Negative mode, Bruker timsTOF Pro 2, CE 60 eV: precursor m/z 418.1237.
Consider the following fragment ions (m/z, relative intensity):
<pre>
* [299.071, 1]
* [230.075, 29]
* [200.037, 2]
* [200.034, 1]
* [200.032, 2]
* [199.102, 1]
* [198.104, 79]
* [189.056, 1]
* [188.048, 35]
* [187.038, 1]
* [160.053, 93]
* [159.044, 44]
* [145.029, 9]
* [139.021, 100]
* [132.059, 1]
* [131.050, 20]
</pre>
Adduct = [M-H]-
Formula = C23H21N3O3S
Groups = phenol; thioether; benzene ring
Smiles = Cc1c(O)ccc2c(CSc3nnc(C4CC4)n3Cc3ccccc3)cc(=O)oc12
